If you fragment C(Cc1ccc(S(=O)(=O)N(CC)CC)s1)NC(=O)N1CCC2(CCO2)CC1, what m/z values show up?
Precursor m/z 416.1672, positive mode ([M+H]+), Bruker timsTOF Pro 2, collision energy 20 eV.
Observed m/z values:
m/z 416.1668, Int. 30 "C18H30N3O4S2+"
m/z 398.1564, Int. 16 "C18H28N3O3S2+"
m/z 386.1567, Int. 18 "C17H28N3O3S2+"
m/z 318.0937, Int. 29 "C12H20N3O3S2+"
m/z 306.0934, Int. 26 "C11H20N3O3S2+"
m/z 291.0637, Int. 11
m/z 289.0677, Int. 100 "C11H17N2O3S2+"
m/z 279.1164, Int. 23 "C14H19N2O2S+"
m/z 263.0882, Int. 12 "C10H19N2O2S2+"
m/z 154.0868, Int. 20 "C8H12NO2+"
m/z 128.1073, Int. 27 "C7H14NO+"
m/z 110.0970, Int. 25 "C7H12N+"
Collision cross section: 189.9
